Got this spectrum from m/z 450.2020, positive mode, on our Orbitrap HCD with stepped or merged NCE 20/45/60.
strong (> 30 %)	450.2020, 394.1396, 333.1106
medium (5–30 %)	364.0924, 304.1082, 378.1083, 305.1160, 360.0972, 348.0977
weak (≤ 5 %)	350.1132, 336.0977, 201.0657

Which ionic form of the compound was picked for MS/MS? [M+H]+
Based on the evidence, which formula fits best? C25H27N3O5
Give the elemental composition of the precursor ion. C25H28N3O5+
Exercise: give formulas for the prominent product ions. 394.1396 C21H20N3O5+; 378.1083 C20H16N3O5+; 360.0972 C20H14N3O4+
Output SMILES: CCCCn1c(-c2cc(OC)c(OC)c(OC)c2)nc2c(c(=O)c3ccccc3n2C)c1=O
